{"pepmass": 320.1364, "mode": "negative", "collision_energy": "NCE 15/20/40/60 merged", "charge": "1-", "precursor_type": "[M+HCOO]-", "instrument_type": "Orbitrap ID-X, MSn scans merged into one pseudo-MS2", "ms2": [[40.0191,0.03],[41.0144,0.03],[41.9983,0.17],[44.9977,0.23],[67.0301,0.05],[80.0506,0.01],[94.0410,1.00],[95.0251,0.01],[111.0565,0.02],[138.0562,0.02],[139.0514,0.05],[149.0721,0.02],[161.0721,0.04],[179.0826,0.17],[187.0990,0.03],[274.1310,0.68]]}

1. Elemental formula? C13H17N5O2
2. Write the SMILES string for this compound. Cc1noc(C2CC(O)C(CNc3cnccn3)C2)n1
3. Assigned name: (1R,2R,4S)-4-(3-methyl-1,2,4-oxadiazol-5-yl)-2-{[(pyrazin-2-yl)amino]methyl}cyclopentan-1-ol
